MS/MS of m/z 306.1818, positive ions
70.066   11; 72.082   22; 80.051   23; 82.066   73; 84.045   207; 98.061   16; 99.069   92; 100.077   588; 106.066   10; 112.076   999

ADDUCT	[M+H]+
FORMULA	C16H23N3O3
GROUPS	amide; tertiary amine; benzene ring; morpholine
SMILES	CCc1cccc(NC(=O)CN2CCOC(C)C2C(N)=O)c1
INSTRUMENT	Bruker timsTOF Pro 2
COLLISION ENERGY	60 eV
CCS	174.8
